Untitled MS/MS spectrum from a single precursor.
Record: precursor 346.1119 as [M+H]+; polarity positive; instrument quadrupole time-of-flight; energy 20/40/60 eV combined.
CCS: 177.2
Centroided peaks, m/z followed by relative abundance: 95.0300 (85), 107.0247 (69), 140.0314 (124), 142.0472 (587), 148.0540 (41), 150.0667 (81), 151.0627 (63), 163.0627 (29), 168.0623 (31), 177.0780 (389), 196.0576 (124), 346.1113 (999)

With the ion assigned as [M+H]+, the free molecule has mass 346.1119 - 1.0073 = 345.1046.
How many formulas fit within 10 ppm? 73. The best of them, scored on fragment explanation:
C13H14F3N5O3 -0.7 ppm, 100%
C14H18F2N3O3P -2.2 ppm, 100%
C16H13F2N5O2 +2.6 ppm, 100%
C11H14ClF2N9 +5.1 ppm, 100%
Peak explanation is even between C16H13F2N5O2 and C13H14F3N5O3. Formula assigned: C16H13F2N5O2 (+2.6 ppm, RDBE 12).
So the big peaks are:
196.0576 C10H8F2NO+, loss of C6H6N4O
168.0623 C9H8F2N+, loss of C7H6N4O2
148.0540 C9H7FN+, loss of C7H7FN4O2
142.0472 C7H6F2N+, loss of C9H8N4O2
140.0314 C7H4F2N+, loss of C9H10N4O2
The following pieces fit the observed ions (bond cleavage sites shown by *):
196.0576 *C1CCN(c2c(F)cccc2F)C1=O
142.0472 *CN(*)c1c(F)cccc1F
140.0314 *CN(*)c1c(F)cccc1F
On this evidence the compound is 1-(2,6-difluorophenyl)-3-({3-methyl-[1,2]oxazolo[5,4-d]pyrimidin-4-yl}amino)pyrrolidin-2-one (C16H13F2N5O2), SMILES Cc1noc2ncnc(NC3CCN(c4c(F)cccc4F)C3=O)c12.
